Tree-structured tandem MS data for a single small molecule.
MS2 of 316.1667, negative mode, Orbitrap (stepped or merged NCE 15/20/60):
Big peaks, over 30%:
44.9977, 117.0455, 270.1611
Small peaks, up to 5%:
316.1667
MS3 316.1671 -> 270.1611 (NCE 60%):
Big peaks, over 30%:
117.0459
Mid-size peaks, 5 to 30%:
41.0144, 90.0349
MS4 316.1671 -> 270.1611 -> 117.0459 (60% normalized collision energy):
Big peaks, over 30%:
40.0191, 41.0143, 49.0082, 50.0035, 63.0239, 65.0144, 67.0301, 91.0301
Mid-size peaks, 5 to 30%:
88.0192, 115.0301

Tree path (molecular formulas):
C17H22N3O3- -(CH2O2)-> C16H20N3O- -(C9H15NO)-> C7H5N2-
- Ion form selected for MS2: [M+HCOO]-
- Formula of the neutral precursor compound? C16H21N3O
- Structure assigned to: N-(4,4-dimethylcyclohexyl)imidazo[1,5-a]pyridine-6-carboxamide
- Write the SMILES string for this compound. CC1(C)CCC(NC(=O)c2ccc3cncn3c2)CC1
